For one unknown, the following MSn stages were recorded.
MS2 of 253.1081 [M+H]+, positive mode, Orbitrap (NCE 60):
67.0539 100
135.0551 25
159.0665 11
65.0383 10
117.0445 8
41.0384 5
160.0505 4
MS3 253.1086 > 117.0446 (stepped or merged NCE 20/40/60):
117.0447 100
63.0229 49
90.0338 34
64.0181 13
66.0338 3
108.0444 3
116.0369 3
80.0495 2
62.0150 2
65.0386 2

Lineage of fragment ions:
C14H13N4O+ -(C7H8N2O)-> C7H5N2+
formula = C14H12N4O
smiles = C1=CCC(c2nc(-c3nccc4[nH]ccc34)no2)C1
